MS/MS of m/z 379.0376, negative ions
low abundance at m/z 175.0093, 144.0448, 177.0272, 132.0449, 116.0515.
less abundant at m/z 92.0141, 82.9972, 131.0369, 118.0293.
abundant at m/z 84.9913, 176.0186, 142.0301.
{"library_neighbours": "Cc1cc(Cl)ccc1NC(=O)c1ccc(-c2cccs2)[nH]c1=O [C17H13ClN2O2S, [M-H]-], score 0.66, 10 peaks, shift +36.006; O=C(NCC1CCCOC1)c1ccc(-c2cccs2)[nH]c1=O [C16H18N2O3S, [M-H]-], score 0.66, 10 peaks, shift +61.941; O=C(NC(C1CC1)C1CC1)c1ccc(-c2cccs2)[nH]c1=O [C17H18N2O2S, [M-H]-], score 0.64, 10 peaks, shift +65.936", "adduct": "[M-H]-", "neutral_mass": "380.0442", "formula": "C17H11F3N2O3S", "fragments": "118.0293 C7H4NO-; 92.0141 C5H2NO-; 84.9913 CF3O-", "smiles": "O=C(Nc1cccc(OC(F)(F)F)c1)c1ccc(-c2cccs2)[nH]c1=O", "name": "2-oxo-6-(thiophen-2-yl)-N-[3-(trifluoromethoxy)phenyl]-1,2-dihydropyridine-3-carboxamide", "instrument": "Bruker timsTOF Pro 2", "collision_energy": "60 eV", "ccs": "184.6"}
